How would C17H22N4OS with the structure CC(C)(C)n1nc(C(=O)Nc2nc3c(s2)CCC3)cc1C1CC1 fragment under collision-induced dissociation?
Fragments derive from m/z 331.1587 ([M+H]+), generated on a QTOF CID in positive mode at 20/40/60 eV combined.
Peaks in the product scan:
77.0388,21%
135.0562,100%
141.0489,60%
143.0452,3%
257.0859,12%
275.0967,88%
331.1596,47%
